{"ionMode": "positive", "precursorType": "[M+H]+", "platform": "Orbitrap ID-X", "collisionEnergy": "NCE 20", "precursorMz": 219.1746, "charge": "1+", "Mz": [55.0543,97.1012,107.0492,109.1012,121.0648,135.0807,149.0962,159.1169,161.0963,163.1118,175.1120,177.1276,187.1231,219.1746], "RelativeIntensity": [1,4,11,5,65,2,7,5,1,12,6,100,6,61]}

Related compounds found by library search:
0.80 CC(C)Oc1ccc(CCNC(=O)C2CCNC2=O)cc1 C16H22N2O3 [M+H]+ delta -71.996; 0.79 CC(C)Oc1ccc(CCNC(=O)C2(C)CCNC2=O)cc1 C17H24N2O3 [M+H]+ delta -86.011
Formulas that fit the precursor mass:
C15H22O (+1.2 ppm), C12H23FO2 (-4.1 ppm)
Molecular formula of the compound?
C15H22O
Write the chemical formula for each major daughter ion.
177.1276 C12H17O+, 163.1118 C11H15O+, 121.0648 C8H9O+
Class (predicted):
Lipids and lipid-like molecules > Prenol lipids > Sesquiterpenoids
Biosynthetic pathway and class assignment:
Terpenoids / Sesquiterpenoids
Connectivity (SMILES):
CC1CCCC2=CC(=O)C3C(C3(C)C)C21C
Name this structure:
Aristolone
Taxa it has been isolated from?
Laurencia similis, Cyperus rotundus, Axinyssa isabela, among others
